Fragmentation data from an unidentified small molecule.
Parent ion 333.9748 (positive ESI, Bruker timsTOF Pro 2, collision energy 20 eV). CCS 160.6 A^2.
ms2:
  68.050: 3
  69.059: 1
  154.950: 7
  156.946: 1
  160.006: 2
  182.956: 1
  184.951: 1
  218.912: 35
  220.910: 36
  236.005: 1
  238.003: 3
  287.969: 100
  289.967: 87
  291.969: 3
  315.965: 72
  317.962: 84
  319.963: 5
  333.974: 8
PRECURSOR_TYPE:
[M+H]+
Chemical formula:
C11H12BrNO4S
Proposed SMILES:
O=C(O)C1CCN(S(=O)(=O)c2ccc(Br)cc2)C1
Common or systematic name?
1-(4-bromobenzenesulfonyl)pyrrolidine-3-carboxylic acid
